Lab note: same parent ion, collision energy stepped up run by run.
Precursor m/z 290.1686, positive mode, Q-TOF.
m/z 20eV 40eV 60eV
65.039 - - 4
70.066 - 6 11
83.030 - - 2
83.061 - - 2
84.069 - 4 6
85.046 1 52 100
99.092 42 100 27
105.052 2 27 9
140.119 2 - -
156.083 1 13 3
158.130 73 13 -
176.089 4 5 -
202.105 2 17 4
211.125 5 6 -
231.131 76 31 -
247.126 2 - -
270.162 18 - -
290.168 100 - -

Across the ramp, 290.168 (C13H22F2N3O2+) is the base peak at the low end and 85.046 (C5H6F+) at the high end.
adduct: [M+H]+
formula: C13H21F2N3O2
smiles: CNC(=O)CN1CCN(C(=O)C2CCC(F)(F)C2)CC1
name: 2-[4-(3,3-difluorocyclopentanecarbonyl)piperazin-1-yl]-N-methylacetamide
